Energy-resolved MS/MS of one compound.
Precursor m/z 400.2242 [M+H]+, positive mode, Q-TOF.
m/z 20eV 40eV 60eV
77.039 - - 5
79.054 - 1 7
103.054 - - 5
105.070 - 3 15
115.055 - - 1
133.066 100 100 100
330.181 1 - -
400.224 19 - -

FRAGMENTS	133.066 C9H9O+, 105.070 C8H9+
FORMULA	C22H29N3O4
NAME	1-[(2,3-dihydro-1-benzofuran-5-yl)methyl]-4-ethoxy-4-{3-[(2R)-oxolan-2-yl]-1,2,4-oxadiazol-5-yl}piperidine
SMILES	CCOC1(c2nc(C3CCCO3)no2)CCN(Cc2ccc3c(c2)CCO3)CC1
